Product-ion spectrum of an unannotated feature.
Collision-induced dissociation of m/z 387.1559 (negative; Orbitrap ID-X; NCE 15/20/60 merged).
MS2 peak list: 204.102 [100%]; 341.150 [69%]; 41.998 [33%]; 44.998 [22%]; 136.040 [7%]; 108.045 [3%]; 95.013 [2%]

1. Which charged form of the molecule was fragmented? [M+HCOO]-
2. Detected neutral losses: CH2O2 (formic acid from the adduct) to 341.150
3. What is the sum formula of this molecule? C19H22N2O4
4. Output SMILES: c1cc(NC(=O)NCC(C)(O)CCc2ccccc2)cc2c1OCO2
